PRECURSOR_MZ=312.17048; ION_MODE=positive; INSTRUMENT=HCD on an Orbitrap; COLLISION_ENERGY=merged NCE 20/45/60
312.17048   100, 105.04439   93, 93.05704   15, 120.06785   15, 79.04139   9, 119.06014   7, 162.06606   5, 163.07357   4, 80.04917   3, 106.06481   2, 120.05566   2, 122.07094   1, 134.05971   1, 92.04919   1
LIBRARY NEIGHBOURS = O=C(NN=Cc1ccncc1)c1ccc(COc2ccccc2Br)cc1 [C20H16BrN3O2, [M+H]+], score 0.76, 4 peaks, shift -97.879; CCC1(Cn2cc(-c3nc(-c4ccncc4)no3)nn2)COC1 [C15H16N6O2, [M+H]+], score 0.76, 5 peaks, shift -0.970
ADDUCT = [M+H]+
NEUTRAL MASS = 311.1634
FORMULA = C18H21N3O2
SMILES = CC(C)(C)c1ccccc1OCC(=O)NN=Cc1ccncc1
